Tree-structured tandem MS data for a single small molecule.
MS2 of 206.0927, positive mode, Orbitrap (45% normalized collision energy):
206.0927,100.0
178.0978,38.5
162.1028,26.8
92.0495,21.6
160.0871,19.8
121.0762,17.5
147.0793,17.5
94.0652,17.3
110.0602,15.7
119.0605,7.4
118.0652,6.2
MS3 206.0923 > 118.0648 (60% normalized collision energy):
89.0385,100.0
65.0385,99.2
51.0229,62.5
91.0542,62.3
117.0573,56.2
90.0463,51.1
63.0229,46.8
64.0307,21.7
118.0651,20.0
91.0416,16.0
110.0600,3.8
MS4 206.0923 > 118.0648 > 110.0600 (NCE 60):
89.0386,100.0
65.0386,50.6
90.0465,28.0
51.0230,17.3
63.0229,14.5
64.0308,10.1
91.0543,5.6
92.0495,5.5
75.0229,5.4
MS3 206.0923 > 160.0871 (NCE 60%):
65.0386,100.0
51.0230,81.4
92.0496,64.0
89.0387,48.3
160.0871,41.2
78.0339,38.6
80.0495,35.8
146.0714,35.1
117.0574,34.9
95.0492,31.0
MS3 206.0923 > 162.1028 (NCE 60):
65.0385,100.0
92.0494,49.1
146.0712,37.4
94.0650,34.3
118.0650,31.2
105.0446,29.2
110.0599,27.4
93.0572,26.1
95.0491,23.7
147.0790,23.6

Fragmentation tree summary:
C10H12N3O2+ -(CH2O2)-> C9H10N3+
C10H12N3O2+ -(CO2)-> C9H12N3+
Precursor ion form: [M+H]+
Give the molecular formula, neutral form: C10H11N3O2
Q: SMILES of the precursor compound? n1c(C)c2c(C(=O)O)cc(C)nc2n1C
